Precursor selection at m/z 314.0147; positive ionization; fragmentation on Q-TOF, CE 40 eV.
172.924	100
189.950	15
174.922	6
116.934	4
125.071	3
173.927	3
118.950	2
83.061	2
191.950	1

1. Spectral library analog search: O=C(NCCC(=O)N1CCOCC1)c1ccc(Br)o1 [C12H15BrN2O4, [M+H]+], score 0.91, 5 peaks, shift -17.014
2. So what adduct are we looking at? [M+H]+
3. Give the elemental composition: C11H12BrN3O3
4. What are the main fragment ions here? 189.950 C5H5BrNO2+, 172.924 C5H2BrO2+, 116.934 C3H2Br+
5. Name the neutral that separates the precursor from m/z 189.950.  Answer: C6H8N2O
6. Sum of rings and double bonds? 7
7. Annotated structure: Cc1nc(C(C)(C)NC(=O)c2ccc(Br)o2)no1
